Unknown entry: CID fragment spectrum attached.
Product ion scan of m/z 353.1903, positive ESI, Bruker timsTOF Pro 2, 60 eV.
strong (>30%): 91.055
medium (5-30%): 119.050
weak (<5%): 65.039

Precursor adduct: [M+H]+. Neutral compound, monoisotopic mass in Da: 352.1821. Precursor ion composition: C18H29N2O3S+. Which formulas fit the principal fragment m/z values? 119.050 C8H7O+, 91.055 C7H7+, 65.039 C5H5+. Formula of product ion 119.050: C8H7O+. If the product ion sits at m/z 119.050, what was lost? C10H22N2O2S. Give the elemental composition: C18H28N2O3S. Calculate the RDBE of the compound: 6. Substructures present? amide; sulfonamide; benzene ring; piperidine. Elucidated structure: Cc1ccccc1C(=O)NC1CCN(S(=O)(=O)CC(C)(C)C)CC1. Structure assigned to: N-[1-(2,2-dimethylpropanesulfonyl)piperidin-4-yl]-2-methylbenzamide.
